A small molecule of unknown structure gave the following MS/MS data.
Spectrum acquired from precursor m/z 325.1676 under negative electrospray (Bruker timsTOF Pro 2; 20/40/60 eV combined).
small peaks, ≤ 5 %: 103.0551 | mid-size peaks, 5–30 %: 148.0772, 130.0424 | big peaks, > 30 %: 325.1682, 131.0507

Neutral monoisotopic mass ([M-H]-): 325.1676 + 1.0073 = 326.1749 Da
Mass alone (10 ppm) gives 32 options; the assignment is C18H22N4O2, error +1.8 ppm, RDBE 10.
Fragments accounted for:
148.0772 C9H10NO-, loss of C9H11N3O
131.0507 C9H7O-, loss of C9H14N4O
130.0424 C7H4N3-, loss of C11H17NO2
103.0551 C8H7-, loss of C10H14N4O2
The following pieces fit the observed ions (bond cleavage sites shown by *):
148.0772 *NC1CCc2c(O)cccc21
131.0507 *C1CCc2c(O)cccc21
This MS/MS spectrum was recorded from CN(C)c1cccc(CNC(=O)NC2CCc3c(O)cccc32)n1, which has the formula C18H22N4O2.
